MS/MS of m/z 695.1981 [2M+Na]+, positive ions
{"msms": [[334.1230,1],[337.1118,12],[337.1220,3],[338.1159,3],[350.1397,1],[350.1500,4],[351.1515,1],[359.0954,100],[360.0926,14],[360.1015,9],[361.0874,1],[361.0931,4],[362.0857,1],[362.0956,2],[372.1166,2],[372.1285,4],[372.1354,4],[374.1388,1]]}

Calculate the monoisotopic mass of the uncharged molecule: 336.1056. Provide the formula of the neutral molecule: C15H17FN4O2S. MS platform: Bruker timsTOF Pro 2. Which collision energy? 20/40/60 eV combined. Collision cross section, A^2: 252.8.
